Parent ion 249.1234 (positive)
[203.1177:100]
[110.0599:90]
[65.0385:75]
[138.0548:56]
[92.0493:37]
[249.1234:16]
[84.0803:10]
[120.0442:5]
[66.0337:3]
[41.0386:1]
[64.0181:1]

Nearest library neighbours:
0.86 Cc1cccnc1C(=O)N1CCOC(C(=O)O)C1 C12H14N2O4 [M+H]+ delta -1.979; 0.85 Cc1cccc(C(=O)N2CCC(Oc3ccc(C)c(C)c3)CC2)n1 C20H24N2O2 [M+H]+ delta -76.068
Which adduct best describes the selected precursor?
[M+H]+
Monoisotopic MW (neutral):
248.1161
Which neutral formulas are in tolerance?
C13H16N2O3 (+0.1 ppm), C8H17ClN6O (+3.6 ppm), C7H17N6O2P (+4.3 ppm), C10H17FN2O4 (-4.5 ppm); 5 CHNOPSFCl formulas within 5 ppm
Formula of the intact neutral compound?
C13H16N2O3
Marker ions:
84.0803 = tetrahydropyridinium (piperidine type)
Best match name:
1-(6-methylpyridine-2-carbonyl)piperidine-2-carboxylic acid
Canonical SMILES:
Cc1cccc(C(=O)N2CCCCC2C(=O)O)n1
MS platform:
Orbitrap ID-X, MSn scans merged into one pseudo-MS2
Energy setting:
NCE 20/30/40/60 merged
